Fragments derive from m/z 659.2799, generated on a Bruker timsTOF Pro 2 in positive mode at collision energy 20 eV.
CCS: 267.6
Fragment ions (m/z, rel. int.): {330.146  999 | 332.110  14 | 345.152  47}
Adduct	[2M+H]+
Formula	C17H19N3O4
Fragments	330.146 C17H20N3O4+
